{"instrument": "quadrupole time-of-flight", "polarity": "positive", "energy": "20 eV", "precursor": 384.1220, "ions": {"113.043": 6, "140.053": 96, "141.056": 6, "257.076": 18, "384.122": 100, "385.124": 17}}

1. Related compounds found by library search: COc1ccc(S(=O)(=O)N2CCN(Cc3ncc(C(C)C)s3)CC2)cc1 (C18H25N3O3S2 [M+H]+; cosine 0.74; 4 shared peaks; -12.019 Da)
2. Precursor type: [M+H]+
3. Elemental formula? C17H22FN3O2S2
4. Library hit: 1-(4-fluorobenzenesulfonyl)-4-{[5-(propan-2-yl)-1,3-thiazol-2-yl]methyl}piperazine
5. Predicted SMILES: CC(C)c1cnc(CN2CCN(S(=O)(=O)c3ccc(F)cc3)CC2)s1
